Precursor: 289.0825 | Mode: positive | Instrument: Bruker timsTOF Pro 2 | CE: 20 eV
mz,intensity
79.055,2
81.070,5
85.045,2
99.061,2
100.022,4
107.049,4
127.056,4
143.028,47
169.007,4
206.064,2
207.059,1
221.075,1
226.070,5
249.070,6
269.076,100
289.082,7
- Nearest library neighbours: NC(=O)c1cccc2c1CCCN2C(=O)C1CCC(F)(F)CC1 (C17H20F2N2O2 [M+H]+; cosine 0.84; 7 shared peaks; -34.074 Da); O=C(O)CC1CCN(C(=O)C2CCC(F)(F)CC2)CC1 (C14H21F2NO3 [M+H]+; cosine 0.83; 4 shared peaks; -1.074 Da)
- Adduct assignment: [M+H]+
- Neutral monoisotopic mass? 288.0744
- Candidate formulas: C12H14F2N2O2S (+2.8 ppm), C11H16ClF3O3 (+4.2 ppm), C7H15ClF2N6S (+5.8 ppm), C9H18FO7P (-7.6 ppm); 47 CHNOPSFCl formulas within 10 ppm
- Which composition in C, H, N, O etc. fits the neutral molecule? C12H14F2N2O2S
- Predicted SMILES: C1(CC(=O)Nc2csc(C(N)=O)c2)CCCC1(F)F
